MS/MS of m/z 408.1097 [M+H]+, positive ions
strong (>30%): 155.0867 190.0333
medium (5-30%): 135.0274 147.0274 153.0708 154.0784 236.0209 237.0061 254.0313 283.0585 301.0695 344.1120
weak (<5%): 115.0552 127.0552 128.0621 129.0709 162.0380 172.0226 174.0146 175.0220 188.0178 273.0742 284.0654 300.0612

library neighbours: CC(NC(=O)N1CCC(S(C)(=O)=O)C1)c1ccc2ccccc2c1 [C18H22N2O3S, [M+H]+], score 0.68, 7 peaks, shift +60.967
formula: C23H21NO2S2
smiles: CC(NC(=O)c1sc2ccccc2c1CS(C)=O)c1ccc2ccccc2c1
instrument: Bruker timsTOF Pro 2
collision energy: 20/40/60 eV combined
ccs: 201.3
